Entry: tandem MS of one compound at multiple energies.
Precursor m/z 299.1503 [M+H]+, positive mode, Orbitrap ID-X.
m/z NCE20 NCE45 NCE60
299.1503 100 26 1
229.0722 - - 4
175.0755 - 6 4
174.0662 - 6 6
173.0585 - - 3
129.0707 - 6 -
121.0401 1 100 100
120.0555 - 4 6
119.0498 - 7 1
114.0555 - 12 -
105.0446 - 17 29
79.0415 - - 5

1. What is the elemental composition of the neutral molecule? C16H18N4O2
2. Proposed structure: O=C1NCCC1(c1nc(-c2ccncc2)no1)C1CCCC1
